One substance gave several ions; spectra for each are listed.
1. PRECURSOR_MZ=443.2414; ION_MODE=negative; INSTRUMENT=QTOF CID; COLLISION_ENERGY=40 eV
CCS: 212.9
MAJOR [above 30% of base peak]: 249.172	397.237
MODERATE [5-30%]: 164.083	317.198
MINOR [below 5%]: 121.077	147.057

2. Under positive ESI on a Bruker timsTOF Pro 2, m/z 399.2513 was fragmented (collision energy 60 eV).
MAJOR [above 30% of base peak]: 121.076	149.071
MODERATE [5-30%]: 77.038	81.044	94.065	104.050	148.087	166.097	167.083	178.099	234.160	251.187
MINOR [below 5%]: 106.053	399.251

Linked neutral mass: 398.2432 from 443.2414 as [M+HCOO]-; 398.2440 from 399.2513 as [M+H]+
Formula	C21H30N6O2
Fragments	from the [M+H]+ precursor, 234.160 C13H20N3O+, 166.097 C8H12N3O+, 149.071 C8H9N2O+, 121.076 C7H9N2+, 94.065 C6H8N+
Smiles	CC(C)C(CNC(=O)C1CCn2cncc2C1)NC(=O)C1CCn2cncc2C1
